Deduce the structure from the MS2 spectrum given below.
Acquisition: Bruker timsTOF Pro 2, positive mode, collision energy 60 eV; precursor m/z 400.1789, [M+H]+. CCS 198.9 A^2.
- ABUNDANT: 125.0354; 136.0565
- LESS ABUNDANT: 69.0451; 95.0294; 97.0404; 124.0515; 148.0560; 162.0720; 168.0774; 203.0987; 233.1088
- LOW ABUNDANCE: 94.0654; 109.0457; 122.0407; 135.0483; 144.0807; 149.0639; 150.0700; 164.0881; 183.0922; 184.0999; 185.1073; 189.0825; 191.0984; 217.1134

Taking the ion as [M+H]+, the neutral mass is 400.1789 - 1.0073 = 399.1716 Da.
Elemental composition C20H22FN5O3 (+2.4 ppm, RDBE 12), picked from 88 formulas within 10 ppm.
Going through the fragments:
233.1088 C13H14FN2O+, loss of C7H9N3O2
203.0987 C12H12FN2+, loss of C8H11N3O3
191.0984 C11H12FN2+, loss of C9H11N3O3
95.0294 C6H4F+, loss of C14H19N5O3
69.0451 C3H5N2+, loss of C17H18FN3O3
Suggested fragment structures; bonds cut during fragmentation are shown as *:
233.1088 *OCC(*)c1c(C)nn(-c2ccccc2F)c1C
203.0987 *C(*)c1c(C)nn(-c2ccccc2F)c1C
191.0984 *c1c(C)nn(-c2ccccc2F)c1C
95.0294 *c1ccccc1F
Note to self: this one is Cc1nn(-c2ccccc2F)c(C)c1C1COCCN1C(=O)c1cn(C)c(=O)[nH]1, C20H22FN5O3.
